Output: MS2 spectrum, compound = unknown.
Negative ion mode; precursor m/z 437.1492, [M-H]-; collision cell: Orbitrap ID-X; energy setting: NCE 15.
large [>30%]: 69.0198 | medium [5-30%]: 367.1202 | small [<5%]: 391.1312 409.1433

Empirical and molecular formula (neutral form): C22H23ClN6O2
Enter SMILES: COc1ccc2[nH]cc(CCNC(=O)CC(Cn3cnnn3)c3ccc(Cl)cc3)c2c1
